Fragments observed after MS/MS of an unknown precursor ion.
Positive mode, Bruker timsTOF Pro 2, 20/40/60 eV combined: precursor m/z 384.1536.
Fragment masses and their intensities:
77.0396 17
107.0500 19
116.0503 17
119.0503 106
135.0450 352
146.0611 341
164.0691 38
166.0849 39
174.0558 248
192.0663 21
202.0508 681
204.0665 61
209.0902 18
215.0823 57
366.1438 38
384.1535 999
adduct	[M+H]+
neutral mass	383.1457
precursor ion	C18H21F3N3O3+
fragments	366.1438 C18H19F3N3O2+, 204.0665 C11H10NO3+, 202.0508 C11H8NO3+, 166.0849 C7H11F3N+, 164.0691 C7H9F3N+
neutral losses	H2O (water) to 366.1438
formula	C18H20F3N3O3
rdbe	9
groups	amide; methoxy; tertiary amine; benzene ring; pyrrolidine; trifluoromethyl
smiles	N(CC1CCN(CC(F)(F)F)C1)C(=O)c1ncoc1-c1ccc(OC)cc1
